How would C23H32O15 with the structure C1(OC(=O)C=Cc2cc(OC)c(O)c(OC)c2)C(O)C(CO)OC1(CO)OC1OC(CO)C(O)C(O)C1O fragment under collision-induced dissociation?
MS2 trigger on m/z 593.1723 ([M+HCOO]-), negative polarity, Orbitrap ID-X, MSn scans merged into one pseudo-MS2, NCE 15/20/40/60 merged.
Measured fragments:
59.0136,20 71.0137,12 89.0243,14 91.0189,8 101.0244,8 113.0245,5 119.0139,5 119.0350,4 147.0087,2 149.0245,2 164.0481,7 175.0038,10 190.0273,100 205.0506,74 223.0611,10 341.1085,4 367.1026,2 547.1665,21.
